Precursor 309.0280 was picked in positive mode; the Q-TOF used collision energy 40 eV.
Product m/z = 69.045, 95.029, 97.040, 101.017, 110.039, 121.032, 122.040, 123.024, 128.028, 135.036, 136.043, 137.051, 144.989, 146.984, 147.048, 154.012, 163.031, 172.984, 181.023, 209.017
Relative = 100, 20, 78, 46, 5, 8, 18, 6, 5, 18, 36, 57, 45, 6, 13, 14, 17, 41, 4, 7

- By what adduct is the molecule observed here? [M+H]+
- What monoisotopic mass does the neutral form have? 308.0202
- Candidate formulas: C14H13ClN2S2 (-0.5 ppm), C12H9FN4OS2 (+1.8 ppm), C8H15ClF2N2O2S2 (-7.9 ppm); 85 CHNOPSFCl formulas within 10 ppm
- Which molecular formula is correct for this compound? C12H9FN4OS2
- Write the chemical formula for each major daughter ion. 144.989 C4H5N2S2+, 137.051 C7H6FN2+, 136.043 C7H5FN2+, 101.017 C3H5N2S+, 95.029 C6H4F+
- Key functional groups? thioether, benzene ring, aryl fluoride
- Proposed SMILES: Cc1nnc(SCc2nc(-c3ccc(F)cc3)no2)s1
